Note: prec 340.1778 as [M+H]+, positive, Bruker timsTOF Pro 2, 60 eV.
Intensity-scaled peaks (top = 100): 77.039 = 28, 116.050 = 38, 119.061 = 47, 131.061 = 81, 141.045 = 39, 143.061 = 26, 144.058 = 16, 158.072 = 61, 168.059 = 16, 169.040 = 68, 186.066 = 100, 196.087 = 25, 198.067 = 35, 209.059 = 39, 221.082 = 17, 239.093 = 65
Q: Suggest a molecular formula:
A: C18H21N5O2
Q: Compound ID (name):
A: N-(2-methylpropyl)-3-{4-oxo-1-phenyl-1H,4H,5H-pyrazolo[3,4-d]pyrimidin-6-yl}propanamide
Q: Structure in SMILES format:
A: CC(C)CNC(=O)CCc1nc2c(cnn2-c2ccccc2)c(=O)[nH]1
